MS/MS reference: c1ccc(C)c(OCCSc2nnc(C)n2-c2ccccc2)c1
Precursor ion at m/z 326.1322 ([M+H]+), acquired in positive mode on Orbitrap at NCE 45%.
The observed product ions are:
(218.0747,98)(C11H12N3S+) (192.0588,100)(C9H10N3S+) (191.0511,49)(C9H9N3S+) (190.0432,82)(C9H8N3S+) (149.0165,44) (135.0802,34)(C9H11O+) (119.0601,5) (117.0696,8)(C9H9+) (115.0539,4)(C9H7+) (109.0645,6)(C7H9O+) (107.0852,22)(C8H11+) (107.0488,6)(C7H7O+) (105.0695,5)(C8H9+) (91.0539,28)(C7H7+) (83.0600,12) (42.0337,10)
